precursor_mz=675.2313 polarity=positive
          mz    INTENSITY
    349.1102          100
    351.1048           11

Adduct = [2M+Na]+
Neutral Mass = 326.1201
Formula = C17H18N4OS
Fragments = 349.1102 C17H18N4NaOS+
Groups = amide; benzene ring; piperazine; thiophene; pyrazole
Name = 1-(1-benzothiophene-2-carbonyl)-4-(1-methyl-1H-pyrazol-4-yl)piperazine
Smiles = Cn1cc(N2CCN(C(=O)c3cc4ccccc4s3)CC2)cn1
Instrument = Bruker timsTOF Pro 2
Collision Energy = stepped 20/40/60 eV
Ccs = 271.4
